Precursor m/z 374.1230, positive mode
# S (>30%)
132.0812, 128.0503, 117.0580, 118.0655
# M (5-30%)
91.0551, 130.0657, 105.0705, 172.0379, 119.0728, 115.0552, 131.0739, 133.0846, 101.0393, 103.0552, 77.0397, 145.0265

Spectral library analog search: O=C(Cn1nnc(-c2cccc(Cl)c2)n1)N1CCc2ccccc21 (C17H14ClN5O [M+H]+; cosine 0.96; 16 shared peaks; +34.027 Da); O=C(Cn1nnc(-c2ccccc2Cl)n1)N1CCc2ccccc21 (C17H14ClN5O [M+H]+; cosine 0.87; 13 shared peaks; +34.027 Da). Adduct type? [M+H]+. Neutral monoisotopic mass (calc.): 373.1150. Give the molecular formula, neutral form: C18H14F3N5O. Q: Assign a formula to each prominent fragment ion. 145.0265 C7H4F3+; 132.0812 C9H10N+; 118.0655 C8H8N+. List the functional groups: amide; benzene ring; trifluoromethyl. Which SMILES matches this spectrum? O=C(Cn1nnc(-c2cccc(C(F)(F)F)c2)n1)N1CCc2ccccc21. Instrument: Bruker timsTOF Pro 2. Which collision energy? 60 eV. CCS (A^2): 192.0.
